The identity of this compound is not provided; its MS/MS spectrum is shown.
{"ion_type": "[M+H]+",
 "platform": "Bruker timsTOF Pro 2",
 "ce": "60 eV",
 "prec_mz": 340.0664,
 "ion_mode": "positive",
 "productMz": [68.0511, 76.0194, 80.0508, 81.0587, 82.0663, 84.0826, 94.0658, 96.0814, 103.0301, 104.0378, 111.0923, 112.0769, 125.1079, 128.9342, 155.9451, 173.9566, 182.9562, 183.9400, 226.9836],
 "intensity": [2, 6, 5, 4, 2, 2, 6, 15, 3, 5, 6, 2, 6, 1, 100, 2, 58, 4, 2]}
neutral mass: 339.0582
precursor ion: C14H19BrN3O2+
fragments: 182.9562 C6H4BrN2+, 155.9451 C5H3BrN+, 96.0814 C6H10N+
formula: C14H18BrN3O2
rdbe: 7
groups: amide; tertiary amine; pyridine; piperidine; morpholine; aryl bromide
smiles: C1CN(C(=O)c2ncccc2Br)C2CN(C)CCC2O1
